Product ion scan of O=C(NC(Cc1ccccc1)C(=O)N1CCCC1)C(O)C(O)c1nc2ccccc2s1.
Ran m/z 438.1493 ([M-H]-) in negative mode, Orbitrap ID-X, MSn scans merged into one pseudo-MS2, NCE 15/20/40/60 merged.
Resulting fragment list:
0-5%	91.0554 [C7H7-]; 41.9984 [CNO-]
5-30%	303.1344 [C16H19N2O4-]; 182.0696 [C8H10N2O3-]; 140.0506 [C10H6N-]; 136.0228 [C7H6NS-]; 59.0137 [C2H3O2-]
30-100%	273.1240 [C15H17N2O3-]; 202.0509 [C11H8NO3-]; 164.0168 [C8H6NOS-]; 134.0070 [C7H4NS-]; 57.9756
